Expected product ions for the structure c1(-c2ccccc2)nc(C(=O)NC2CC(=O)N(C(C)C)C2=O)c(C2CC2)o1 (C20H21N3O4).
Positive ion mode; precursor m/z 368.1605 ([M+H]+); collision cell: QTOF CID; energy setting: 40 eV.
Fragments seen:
103.0549 = 61
104.0502 = 75
129.0707 = 46
156.0815 = 60 C11H10N+
184.0765 = 1000 C12H10NO+
212.0711 = 172 C13H10NO2+
Collision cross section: 195.5
